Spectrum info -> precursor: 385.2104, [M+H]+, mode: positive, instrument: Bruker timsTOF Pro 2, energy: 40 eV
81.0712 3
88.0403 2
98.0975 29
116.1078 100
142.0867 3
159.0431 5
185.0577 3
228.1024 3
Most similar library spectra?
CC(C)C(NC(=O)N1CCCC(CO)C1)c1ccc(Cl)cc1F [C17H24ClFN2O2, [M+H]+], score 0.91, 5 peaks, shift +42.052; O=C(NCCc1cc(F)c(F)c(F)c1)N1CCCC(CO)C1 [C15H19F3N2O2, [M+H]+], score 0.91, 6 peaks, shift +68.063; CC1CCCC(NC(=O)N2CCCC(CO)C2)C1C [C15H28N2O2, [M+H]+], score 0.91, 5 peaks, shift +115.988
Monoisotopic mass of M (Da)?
384.2025
Formulas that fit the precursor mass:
C20H27F3N2O2 (+1.7 ppm), C23H26F2N2O (+4.7 ppm), C17H28N4O6 (+5.8 ppm); 65 CHNOPSFCl formulas within 10 ppm
What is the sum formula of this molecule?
C20H27F3N2O2
Parent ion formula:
C20H28F3N2O2+
Which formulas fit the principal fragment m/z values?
185.0577 C10H8F3+, 116.1078 C6H14NO+, 98.0975 C6H12N+
What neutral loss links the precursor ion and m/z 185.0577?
C10H20N2O2
Structure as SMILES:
C1CCC(CNC(=O)N2CCCC(CO)C2)(c2cccc(C(F)(F)F)c2)C1
